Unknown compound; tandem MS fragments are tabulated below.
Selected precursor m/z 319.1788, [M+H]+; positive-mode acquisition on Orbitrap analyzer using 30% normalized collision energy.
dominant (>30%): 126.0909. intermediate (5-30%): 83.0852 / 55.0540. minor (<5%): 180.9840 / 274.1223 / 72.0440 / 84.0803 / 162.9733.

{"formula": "C13H26N4O3S", "groups": "sulfonamide, urea, piperidine, piperazine", "smiles": "CC1CCN(C(=O)N2CCN(S(=O)(=O)N(C)C)CC2)CC1"}
